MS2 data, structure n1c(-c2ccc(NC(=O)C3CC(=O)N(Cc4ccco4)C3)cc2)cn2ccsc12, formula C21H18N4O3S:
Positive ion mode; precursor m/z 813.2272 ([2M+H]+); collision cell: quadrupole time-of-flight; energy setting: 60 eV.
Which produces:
[81.0336, 94] "C5H5O+", [216.0598, 11] "C11H10N3S+", [298.0647, 7] "C15H12N3O2S+", [339.0909, 100] "C17H15N4O2S+", [407.1171, 91] "C21H19N4O3S+"
Ion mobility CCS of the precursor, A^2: 280.1
